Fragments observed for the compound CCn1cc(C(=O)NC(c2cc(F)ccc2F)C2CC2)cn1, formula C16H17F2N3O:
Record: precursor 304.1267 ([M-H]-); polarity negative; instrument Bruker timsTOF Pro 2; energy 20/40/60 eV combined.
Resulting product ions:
strong (>30%): 93.0148 [C6H2F-] 190.0661
medium (5-30%): 113.0201 [C6H3F2-] 113.0267 120.0583 133.0322 [C8H4FN-] 162.0346 190.0695 [C11H9FNO-] 217.0771 243.0786 243.0816 [C13H10FN3O-] 304.1272 [C16H16F2N3O-]
CCS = 175.4
